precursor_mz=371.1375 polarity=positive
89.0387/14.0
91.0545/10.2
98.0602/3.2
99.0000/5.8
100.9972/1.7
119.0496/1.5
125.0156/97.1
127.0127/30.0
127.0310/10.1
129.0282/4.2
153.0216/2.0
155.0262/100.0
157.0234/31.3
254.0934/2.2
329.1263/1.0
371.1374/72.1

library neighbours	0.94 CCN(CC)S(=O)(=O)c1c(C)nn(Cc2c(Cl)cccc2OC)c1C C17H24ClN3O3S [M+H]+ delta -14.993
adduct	[M+H]+
formula	C17H23ClN2O5
groups	carboxylic acid; amide; methoxy; tertiary amine; benzene ring; morpholine; aryl chloride
smiles	COc1ccc(Cl)cc1CN1CCOC(CN(CC(=O)O)C(C)=O)C1
instrument	Bruker timsTOF Pro 2
collision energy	stepped 20/40/60 eV
ccs	182.8
